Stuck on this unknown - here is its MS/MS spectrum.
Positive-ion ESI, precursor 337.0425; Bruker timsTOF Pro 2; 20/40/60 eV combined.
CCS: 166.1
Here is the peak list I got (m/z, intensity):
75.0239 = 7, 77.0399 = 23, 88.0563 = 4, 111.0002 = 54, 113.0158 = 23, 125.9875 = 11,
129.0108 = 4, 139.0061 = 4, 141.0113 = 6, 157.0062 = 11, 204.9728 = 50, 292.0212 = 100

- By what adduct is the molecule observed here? [M+H]+
- Anyone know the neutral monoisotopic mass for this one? 336.0347
- The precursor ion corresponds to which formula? C12H15ClFN2O4S+
- Annotate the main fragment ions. 292.0212 C11H12ClFNO3S+, 113.0158 C6H6Cl+, 88.0563 C4H7FN+
- Give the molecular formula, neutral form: C12H14ClFN2O4S
- Hydrogen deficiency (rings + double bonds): 6
- Tentative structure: COc1ccc(Cl)cc1S(=O)(=O)N1CC(F)CC1C(N)=O
